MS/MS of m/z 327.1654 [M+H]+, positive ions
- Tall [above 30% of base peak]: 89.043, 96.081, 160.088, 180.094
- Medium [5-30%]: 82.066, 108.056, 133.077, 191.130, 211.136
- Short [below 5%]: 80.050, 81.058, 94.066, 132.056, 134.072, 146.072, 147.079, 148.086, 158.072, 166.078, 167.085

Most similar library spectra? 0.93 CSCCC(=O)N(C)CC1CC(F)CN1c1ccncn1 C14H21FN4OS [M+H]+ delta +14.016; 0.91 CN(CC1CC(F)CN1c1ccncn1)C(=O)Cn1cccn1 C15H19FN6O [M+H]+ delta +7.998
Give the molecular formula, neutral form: C15H23FN4OS
MS2 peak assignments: 180.094 C9H11FN3+; 96.081 C6H10N+; 89.043 C4H9S+
Hydrogen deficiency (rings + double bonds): 6
Key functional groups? amide; thioether; pyrrolidine; pyrimidine
Compound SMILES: CCC(SC)C(=O)N(C)CC1CC(F)CN1c1ccncn1
Instrument: Bruker timsTOF Pro 2
Which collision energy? 40 eV
CCS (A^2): 170.9
